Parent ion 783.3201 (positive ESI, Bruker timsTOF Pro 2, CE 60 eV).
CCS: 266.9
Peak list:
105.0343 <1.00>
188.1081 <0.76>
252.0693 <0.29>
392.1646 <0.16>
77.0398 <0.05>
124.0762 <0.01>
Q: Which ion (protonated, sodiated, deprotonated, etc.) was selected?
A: [2M+H]+
Q: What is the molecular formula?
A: C19H25N3O4S
Q: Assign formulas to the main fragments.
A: 252.0693 C12H14NO3S+; 188.1081 C12H14NO+; 105.0343 C7H5O+
Q: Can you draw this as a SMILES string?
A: c1(CNS(=O)(=O)C2CCCN(C(=O)c3ccccc3)C2)cc(C(C)C)no1
